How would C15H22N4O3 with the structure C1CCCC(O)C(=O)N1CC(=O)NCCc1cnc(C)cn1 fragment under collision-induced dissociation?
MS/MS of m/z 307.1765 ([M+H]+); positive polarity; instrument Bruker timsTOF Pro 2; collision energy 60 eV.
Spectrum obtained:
FAINT [0-5%]: 67.055 79.055 86.097 94.065 109.076
MODERATE [5-30%]: 70.066 96.082 121.077
INTENSE [30-100%]: 85.066 114.092
